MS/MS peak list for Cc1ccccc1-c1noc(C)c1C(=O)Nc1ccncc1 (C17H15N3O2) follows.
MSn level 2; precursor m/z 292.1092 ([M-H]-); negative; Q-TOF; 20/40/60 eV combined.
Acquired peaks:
strong (>30%): 292.1098 [C17H14N3O2-] 130.0666 [C9H8N-] 93.0464 [C5H5N2-] 156.0456 [C10H6NO-]
medium (5-30%): 172.0772 [C11H10NO-] 129.0585 [C9H7N-] 198.0562 [C12H8NO2-]
weak (<5%): 159.0566 154.0660 [C11H8N-] 248.1195 [C16H14N3-]
Collision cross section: 170.1
